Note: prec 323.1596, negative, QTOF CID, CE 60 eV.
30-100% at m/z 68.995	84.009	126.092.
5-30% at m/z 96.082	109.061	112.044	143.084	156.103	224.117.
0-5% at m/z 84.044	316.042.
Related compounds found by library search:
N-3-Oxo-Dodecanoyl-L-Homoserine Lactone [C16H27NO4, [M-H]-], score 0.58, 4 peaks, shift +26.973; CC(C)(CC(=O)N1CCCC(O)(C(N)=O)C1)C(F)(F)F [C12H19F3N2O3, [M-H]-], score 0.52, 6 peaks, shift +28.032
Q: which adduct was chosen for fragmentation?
[M-H]-
Exact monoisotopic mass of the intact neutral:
324.1661
Formulas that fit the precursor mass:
C9H21FN8O4 (-0.3 ppm), C14H23F3N2O3 (+2.5 ppm), C12H20F4N6 (-5.2 ppm); 34 CHNOPSFCl formulas within 10 ppm
Molecular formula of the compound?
C14H23F3N2O3
Compound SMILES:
CCC(NC(=O)CN1CCCCCCC1=O)C(O)C(F)(F)F
